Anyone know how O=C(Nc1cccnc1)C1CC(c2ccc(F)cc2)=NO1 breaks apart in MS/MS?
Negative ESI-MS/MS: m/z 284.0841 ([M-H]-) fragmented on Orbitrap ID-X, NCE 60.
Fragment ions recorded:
strong (30-100%) at m/z 93.045 [C5H5N2-].
medium (5-30%) at m/z 43.018 [C2H3O-], 41.003 [C2HO-].
weak (0-5%) at m/z 100.019 [C7H2N-], 164.051.
